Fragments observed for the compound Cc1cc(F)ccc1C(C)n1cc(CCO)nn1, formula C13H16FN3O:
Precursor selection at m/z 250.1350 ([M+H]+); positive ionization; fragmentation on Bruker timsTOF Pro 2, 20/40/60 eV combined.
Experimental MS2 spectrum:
	91.055	297
	109.046	92 [C7H6F+]
	114.067	449 [C4H8N3O+]
	115.055	466
	117.070	185
	121.045	34 [C8H6F+]
	135.062	51 [C9H8F+]
	137.077	1000 [C9H10F+]
